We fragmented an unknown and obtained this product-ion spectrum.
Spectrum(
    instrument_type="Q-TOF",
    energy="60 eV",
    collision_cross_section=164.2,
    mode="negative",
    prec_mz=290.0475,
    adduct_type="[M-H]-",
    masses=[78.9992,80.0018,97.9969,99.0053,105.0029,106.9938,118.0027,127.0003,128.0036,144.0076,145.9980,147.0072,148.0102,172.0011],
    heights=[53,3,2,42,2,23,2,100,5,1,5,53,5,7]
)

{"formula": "C12H12F3NO2S", "smiles": "O=C(NC1CCCSC1)c1cc(F)c(F)c(O)c1F"}
